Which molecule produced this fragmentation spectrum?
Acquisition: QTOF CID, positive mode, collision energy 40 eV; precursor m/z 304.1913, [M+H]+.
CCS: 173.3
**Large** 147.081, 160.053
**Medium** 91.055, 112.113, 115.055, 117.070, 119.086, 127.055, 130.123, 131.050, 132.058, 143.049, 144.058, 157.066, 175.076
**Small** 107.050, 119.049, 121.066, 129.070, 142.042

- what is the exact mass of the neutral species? 303.1834
- Formula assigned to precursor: C18H26NO3+
- Which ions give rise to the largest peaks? 175.076 C11H11O2+; 160.053 C10H8O2+; 147.081 C10H11O+
- Annotation, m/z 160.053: C10H8O2+
- Mass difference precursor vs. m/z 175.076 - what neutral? C7H15NO
- Marker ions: 91.055 = benzyl/tropylium
- Which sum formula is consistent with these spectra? C18H25NO3
- What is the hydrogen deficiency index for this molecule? 7
- Substructures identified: amide, methoxy, benzene ring, morpholine
- Can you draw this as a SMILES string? C1(C)CN(C(=O)C2CC2c2ccccc2OC)CC(C)(C)O1
